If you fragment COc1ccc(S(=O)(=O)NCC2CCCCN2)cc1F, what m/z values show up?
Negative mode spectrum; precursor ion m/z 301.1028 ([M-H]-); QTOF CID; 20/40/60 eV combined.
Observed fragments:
1) 110.017 / 21.6 <C6H3FO->
2) 125.041 / 5.9 <C7H6FO->
3) 126.012 / 19.9
4) 138.036 / 2.4
5) 173.980 / 27.4
6) 189.002 / 4.0 <C7H6FO3S->
7) 201.998 / 30.1 <C7H5FNO3S->
8) 301.103 / 100.0 <C13H18FN2O3S->
